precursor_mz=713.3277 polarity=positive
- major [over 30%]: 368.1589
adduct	[2M+Na]+
formula	C18H23N3O4
instrument	Bruker timsTOF Pro 2
collision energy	stepped 20/40/60 eV
ccs	260.0
